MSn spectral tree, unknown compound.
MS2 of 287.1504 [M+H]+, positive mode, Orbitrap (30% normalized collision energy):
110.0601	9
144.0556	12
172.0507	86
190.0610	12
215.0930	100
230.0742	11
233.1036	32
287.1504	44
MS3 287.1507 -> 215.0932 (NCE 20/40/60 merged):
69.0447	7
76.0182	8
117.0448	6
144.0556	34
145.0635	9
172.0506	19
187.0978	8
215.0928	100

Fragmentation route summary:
C15H19N4O2+ -(C4H8O)-> C11H11N4O+
{"formula": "C15H18N4O2", "smiles": "CC1CCOCCN1C(=O)c1ccnc(-n2cccn2)c1"}
